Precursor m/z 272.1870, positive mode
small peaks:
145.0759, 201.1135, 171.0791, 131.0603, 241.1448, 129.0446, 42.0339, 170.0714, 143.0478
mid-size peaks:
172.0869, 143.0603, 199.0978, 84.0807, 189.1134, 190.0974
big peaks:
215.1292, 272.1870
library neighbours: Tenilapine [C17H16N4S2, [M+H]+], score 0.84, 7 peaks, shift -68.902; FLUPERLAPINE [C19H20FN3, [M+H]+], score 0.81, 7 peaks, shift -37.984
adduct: [M+H]+
candidate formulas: C15H21N5 (+0.1 ppm), C12H22FN5O (-4.1 ppm)
formula: C15H21N5
fragments: 215.1292 C12H15N4+; 172.0869 C10H10N3+; 143.0603 C9H7N2+
smiles: CN1CCN(c2nc(N(C)C)c3ccccc3n2)CC1
instrument: Orbitrap ID-X, MSn scans merged into one pseudo-MS2
collision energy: merged NCE 20/40/45/60
